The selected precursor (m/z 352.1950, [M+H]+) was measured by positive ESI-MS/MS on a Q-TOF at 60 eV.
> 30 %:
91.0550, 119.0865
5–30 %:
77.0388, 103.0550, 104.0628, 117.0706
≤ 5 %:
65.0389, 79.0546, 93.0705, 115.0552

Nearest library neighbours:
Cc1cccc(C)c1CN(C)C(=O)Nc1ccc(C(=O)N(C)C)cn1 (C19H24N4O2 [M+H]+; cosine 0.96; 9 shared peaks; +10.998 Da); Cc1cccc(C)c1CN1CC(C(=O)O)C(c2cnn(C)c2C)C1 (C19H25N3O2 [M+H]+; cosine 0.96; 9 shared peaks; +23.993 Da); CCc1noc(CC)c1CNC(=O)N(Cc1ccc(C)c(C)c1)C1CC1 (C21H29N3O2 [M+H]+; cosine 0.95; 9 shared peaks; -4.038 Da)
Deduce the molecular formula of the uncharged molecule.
C19H29NO3S
What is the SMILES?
Cc1ccc(C)c(CS(=O)(=O)C(C)C(=O)NC2CCC(C)CC2)c1
